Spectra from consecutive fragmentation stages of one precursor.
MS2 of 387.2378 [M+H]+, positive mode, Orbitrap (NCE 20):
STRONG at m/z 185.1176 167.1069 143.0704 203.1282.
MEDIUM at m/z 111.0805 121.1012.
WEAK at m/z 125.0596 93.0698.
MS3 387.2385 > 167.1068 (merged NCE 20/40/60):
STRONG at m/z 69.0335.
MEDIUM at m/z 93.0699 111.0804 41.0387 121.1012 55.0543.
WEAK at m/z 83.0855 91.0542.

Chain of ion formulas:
C20H35O7+ -(C10H20O5)-> C10H15O2+
FORMULA: C20H34O7
CLASS: Carboxylic acids and derivatives / Dicarboxylic acids and derivatives
SMILES: CC(O)CC1CCC(C(C)C(=O)OC(C)CC2CCC(C(C)C(=O)O)O2)O1
